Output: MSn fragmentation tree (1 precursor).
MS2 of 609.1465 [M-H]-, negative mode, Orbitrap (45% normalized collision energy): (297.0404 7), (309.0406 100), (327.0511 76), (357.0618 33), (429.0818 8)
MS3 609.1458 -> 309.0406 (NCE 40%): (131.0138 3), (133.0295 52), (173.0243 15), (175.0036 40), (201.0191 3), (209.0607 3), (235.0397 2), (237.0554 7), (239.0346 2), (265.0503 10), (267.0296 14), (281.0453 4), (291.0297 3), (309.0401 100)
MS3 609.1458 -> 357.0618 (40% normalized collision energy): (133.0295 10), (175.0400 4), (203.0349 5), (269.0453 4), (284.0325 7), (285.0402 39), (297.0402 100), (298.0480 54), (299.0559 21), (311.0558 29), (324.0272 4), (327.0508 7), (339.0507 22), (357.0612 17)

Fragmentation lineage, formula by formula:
C27H29O16- -(C10H20O10)-> C17H9O6-
C27H29O16- -(C9H16O8)-> C18H13O8-
Formula: C27H30O16
Class: Flavonoids
Np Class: Shikimates and Phenylpropanoids > Flavonoids > Flavones
Smiles: O=c1cc(-c2ccc(O)c(O)c2)oc2c(C3OC(CO)C(O)C(O)C3OC3OC(CO)C(O)C(O)C3O)c(O)cc(O)c12
Name: 2''-O-beta-L-galactopyranosylorientin
